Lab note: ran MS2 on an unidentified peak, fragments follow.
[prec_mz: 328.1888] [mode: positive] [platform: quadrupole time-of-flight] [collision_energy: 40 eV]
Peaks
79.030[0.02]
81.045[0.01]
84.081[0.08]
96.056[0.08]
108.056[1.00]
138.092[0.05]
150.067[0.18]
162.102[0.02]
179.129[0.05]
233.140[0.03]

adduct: [M+H]+
formula: C16H21N7O
groups: amide; aniline nitrogen; piperidine; pyrimidine
smiles: O=C(CCNc1ncccn1)N1CCC(Nc2cccnn2)CC1
